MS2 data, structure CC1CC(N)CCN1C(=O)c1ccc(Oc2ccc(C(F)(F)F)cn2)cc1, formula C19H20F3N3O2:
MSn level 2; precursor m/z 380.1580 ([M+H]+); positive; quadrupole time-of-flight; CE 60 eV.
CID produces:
126.0158;0.02,141.0581;0.10,146.0219;0.11 C6H3F3N+,169.0526;0.05 C11H7NO+,190.0474;0.07,209.0453;0.03 C11H6F3N+,210.0535;0.07 C11H7F3N+,218.0422;0.13,238.0480;1.00 C12H7F3NO+,266.0433;0.15 C13H7F3NO2+
Collision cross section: 194.7
